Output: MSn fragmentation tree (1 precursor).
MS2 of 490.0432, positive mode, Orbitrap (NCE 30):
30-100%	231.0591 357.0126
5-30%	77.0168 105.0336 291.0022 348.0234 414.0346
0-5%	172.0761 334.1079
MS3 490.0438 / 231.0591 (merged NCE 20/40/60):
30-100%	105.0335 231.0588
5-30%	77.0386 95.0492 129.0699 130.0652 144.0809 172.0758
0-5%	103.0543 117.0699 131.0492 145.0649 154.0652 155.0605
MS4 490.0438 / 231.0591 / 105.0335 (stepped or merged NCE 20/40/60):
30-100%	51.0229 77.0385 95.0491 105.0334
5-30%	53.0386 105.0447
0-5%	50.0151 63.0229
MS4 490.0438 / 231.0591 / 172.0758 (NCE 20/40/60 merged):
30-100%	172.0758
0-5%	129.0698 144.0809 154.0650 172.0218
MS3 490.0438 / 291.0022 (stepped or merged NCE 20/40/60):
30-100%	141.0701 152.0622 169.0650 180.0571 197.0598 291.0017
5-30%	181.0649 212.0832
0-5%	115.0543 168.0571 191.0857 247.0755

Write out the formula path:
C21H21BrN3O4S+, minus C9H10BrNO3 gives C12H11N2OS+, minus CHNS gives C11H10NO+
Question: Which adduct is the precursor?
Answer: [M+H]+
Question: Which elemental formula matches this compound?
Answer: C21H20BrN3O4S
Question: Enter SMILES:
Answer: COc1cc(C2NC(=S)NC(c3ccccc3)=C2C(C)=O)cc(Br)c1OCC(N)=O
